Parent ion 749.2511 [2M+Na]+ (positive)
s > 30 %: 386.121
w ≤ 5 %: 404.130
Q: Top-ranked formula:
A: C17H16F3N5O
Q: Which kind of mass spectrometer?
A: Bruker timsTOF Pro 2
Q: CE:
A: 20/40/60 eV combined
Q: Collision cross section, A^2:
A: 272.4
